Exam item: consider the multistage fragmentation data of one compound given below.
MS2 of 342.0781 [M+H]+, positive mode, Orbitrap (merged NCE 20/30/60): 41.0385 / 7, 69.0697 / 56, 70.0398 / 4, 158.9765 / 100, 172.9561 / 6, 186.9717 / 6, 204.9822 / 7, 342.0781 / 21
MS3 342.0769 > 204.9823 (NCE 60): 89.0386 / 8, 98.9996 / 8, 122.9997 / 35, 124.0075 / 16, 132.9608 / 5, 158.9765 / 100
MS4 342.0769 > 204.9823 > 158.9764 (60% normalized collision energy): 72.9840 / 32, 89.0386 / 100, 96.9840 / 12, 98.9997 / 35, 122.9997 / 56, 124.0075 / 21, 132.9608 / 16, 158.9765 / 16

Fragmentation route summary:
C15H18Cl2N3O2+ -(C7H11N3)-> C8H7Cl2O2+ -(CH2O2)-> C7H5Cl2+
Which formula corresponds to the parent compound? C15H17Cl2N3O2. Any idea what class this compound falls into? Benzene and substituted derivatives / Halobenzenes. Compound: Propiconazole. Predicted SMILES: CCCC1COC(Cn2cncn2)(c2ccc(Cl)cc2Cl)O1.
